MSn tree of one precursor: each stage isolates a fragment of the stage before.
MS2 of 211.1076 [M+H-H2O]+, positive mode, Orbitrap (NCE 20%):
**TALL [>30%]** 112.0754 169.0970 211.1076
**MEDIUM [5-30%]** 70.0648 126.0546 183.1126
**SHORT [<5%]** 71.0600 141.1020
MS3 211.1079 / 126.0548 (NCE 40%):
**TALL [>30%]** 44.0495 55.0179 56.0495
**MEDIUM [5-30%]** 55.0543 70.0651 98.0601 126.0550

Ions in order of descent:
C10H15N2O3+, minus C4H7NO gives C6H8NO2+
{"formula": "C10H16N2O4", "smiles": "CC(=O)N1CCN(C(=O)CCC(=O)O)CC1", "name": "4-(4-acetylpiperazin-1-yl)-4-oxobutanoic acid"}
